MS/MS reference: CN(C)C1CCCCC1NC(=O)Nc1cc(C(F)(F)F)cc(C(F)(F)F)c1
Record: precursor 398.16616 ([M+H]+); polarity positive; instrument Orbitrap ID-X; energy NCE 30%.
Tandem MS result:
81.06954:40[C6H9+] 98.09601:166[C6H12N+] 126.12726:167[C8H16N+] 143.15385:999[C8H19N2+] 273.04568:34[C9H7F6N2O+] 353.10818:79[C15H15F6N2O+] 398.16617:108[C17H22F6N3O+]
